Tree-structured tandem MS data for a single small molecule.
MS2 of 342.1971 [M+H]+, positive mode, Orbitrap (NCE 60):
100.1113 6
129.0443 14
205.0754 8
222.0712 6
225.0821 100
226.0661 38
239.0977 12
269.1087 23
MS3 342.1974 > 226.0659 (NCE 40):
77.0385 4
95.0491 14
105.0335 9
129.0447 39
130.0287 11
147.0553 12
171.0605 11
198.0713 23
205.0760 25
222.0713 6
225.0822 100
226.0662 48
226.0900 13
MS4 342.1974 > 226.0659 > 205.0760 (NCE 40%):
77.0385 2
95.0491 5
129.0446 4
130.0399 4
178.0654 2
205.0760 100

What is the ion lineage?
C20H25FN3O+ -(C6H16N2)-> C14H9FNO+
formula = C20H24FN3O
smiles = CCN(CC)CCN1C(=O)c2ccccc2NC1c1cccc(F)c1
